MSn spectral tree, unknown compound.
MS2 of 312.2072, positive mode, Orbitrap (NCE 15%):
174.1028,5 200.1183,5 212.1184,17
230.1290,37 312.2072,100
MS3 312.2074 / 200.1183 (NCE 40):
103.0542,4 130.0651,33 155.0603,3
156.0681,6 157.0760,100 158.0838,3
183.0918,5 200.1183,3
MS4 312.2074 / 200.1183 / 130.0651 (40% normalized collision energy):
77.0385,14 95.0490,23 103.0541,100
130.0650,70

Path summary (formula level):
C19H26N3O+, minus C7H12O gives C12H14N3+, minus C3H6N2 gives C9H8N+
Which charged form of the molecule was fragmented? [M+H]+
What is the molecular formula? C19H25N3O
Report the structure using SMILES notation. c1ccc(-n2ccnc2)c(CNC2CCOC3(CCCC3)C2)c1
